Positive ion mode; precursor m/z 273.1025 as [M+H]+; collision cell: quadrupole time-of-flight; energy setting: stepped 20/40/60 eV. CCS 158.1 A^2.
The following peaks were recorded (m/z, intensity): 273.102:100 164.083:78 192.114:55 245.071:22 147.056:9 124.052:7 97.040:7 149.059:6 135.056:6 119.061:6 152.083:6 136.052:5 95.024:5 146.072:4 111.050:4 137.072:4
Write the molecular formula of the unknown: C10H16N4O3S. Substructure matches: aniline nitrogen, sulfonamide, pyrrolidine. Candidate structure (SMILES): CCOc1nccnc1N1CCC(S(N)(=O)=O)C1.
